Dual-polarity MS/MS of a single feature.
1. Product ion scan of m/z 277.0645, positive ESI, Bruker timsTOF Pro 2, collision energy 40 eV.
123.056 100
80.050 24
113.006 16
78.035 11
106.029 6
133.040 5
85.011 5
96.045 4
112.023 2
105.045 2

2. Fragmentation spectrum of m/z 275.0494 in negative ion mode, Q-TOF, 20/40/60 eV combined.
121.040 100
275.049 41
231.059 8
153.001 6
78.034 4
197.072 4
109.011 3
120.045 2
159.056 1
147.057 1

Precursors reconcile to 276.0572 from 277.0645 as [M+H]+, 276.0567 from 275.0494 as [M-H]-.
Molecular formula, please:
C13H12N2O3S
Major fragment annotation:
from the [M-H]- precursor, 231.059 C12H11N2OS-; 153.001 C7H5O2S-; 121.040 C6H5N2O-; 109.011 C6H5S-; 78.034 C5H4N-
Candidate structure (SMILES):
O=C(O)CC(NC(=O)c1cccnc1)c1cccs1
